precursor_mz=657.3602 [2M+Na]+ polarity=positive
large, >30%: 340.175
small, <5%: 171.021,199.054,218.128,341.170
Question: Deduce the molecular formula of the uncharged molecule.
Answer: C16H23N5O2
Question: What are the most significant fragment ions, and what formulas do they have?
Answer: 340.175 C16H23N5NaO2+, 218.128 C12H16N3O+
Question: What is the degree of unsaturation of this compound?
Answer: 8
Question: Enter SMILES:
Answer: CCc1nnc(CC2CCC(NC(=O)c3n[nH]c(C)c3C)C2)o1
Question: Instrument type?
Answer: Bruker timsTOF Pro 2
Question: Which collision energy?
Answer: 60 eV
Question: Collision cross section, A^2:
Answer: 253.5
